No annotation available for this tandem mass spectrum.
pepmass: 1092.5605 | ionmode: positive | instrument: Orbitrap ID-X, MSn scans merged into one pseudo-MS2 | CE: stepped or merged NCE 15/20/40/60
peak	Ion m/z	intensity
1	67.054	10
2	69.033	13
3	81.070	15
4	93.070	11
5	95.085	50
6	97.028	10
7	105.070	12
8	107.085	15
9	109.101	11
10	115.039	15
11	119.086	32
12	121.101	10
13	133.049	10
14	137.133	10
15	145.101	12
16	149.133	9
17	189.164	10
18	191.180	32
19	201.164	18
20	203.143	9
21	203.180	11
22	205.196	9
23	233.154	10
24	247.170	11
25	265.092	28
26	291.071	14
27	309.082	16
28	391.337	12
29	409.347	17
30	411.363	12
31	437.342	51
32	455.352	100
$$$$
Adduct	[M+NH4]+
Formula	C52H82O23
Smiles	C1C2C3=CCC4C5(C)CCC(OC6OC(C(=O)O)C(OC7OCC(O)C(O)C7O)C(OC7OCC(O)(CO)C7O)C6O)C(C)(C)C5CCC4(C)C3(C)CC(O)C2(C(=O)OC2OC(CO)C(O)C(O)C2O)CCC1(C)C
